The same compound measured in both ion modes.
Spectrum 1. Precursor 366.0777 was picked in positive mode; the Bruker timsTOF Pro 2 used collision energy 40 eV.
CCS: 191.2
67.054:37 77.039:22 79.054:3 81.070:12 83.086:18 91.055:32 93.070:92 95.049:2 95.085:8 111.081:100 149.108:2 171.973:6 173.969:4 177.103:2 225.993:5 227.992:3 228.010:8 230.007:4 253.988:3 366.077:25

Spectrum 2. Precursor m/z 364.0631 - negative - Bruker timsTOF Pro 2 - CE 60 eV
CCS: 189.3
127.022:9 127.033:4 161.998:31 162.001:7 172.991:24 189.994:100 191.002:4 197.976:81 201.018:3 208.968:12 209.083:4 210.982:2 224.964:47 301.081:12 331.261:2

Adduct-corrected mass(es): 365.0704 from 366.0777 as [M+H]+, 365.0704 from 364.0631 as [M-H]-.
{"formula": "C17H17Cl2N3O2", "fragments": "from the [M-H]- precursor, 208.968 C9H3Cl2N2-, 172.991 C9H2ClN2-", "smiles": "CC1(C(=O)Nc2cnn(-c3ccc(Cl)cc3Cl)c2)CC2CCC1O2", "name": "N-[1-(2,4-dichlorophenyl)-1H-pyrazol-4-yl]-2-methyl-7-oxabicyclo[2.2.1]heptane-2-carboxamide"}
